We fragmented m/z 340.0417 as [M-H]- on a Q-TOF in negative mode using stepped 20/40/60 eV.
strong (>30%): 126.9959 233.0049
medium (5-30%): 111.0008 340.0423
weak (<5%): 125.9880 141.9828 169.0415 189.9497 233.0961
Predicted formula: C15H16ClNO4S
Structure, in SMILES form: CCCOc1cc(S(=O)(=O)Nc2ccccc2O)ccc1Cl
